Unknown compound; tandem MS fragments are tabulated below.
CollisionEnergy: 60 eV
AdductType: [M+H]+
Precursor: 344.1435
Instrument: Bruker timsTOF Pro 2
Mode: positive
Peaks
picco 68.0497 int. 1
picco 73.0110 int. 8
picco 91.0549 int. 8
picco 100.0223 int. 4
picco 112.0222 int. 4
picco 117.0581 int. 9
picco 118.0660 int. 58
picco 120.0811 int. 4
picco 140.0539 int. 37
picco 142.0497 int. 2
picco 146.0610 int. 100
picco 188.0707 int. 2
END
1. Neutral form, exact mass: 343.1354
2. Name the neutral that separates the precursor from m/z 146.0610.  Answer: C9H14N2OS
3. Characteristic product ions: 91.0549 = benzyl/tropylium
4. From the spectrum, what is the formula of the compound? C18H21N3O2S
5. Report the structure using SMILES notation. CC(=O)N1CCc2cc(C(=O)NC(C)(C)c3nc(C)cs3)ccc21
